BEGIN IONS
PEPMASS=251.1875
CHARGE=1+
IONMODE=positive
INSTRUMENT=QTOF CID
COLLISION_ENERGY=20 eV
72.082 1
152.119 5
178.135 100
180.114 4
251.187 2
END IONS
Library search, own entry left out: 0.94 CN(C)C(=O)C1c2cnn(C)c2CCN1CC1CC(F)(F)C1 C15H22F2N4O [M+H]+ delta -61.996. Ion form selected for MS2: [M+H]+. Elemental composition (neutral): C13H22N4O. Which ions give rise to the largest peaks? 180.114 C9H14N3O+, 178.135 C10H16N3+, 152.119 C8H14N3+. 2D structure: CCCN1CCc2c(cnn2C)C1C(=O)N(C)C. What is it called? N,N,1-trimethyl-5-propyl-1H,4H,5H,6H,7H-pyrazolo[4,3-c]pyridine-4-carboxamide.
